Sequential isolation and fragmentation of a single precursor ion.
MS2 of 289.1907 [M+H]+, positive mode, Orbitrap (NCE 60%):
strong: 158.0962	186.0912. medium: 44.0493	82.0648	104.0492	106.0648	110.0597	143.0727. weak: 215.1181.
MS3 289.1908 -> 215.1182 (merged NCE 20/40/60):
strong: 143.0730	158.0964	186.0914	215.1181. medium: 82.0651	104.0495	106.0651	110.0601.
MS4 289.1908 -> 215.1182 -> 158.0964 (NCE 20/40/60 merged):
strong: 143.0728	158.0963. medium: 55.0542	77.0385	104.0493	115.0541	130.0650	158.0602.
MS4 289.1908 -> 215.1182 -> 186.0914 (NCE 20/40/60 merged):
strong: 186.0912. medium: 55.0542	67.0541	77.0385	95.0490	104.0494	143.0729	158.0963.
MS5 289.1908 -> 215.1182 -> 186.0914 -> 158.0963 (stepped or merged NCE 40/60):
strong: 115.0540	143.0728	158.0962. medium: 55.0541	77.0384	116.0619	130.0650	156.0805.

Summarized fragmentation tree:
C17H25N2O2+ -(C4H10O)-> C13H15N2O+ -(C2H3NO)-> C11H12N+
C17H25N2O2+ -(C4H10O)-> C13H15N2O+ -(CH3N)-> C12H12NO+ -(CO)-> C11H12N+
Q: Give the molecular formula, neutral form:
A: C17H24N2O2
Q: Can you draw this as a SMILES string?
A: CC(C)(C)OC(=O)C12CNCC1CN(c1ccccc1)C2
Q: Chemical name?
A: tert-Butyl (3aR,6aR)-2-phenylhexahydropyrrolo[3,4-c]pyrrole-3a(1H)-carboxylate
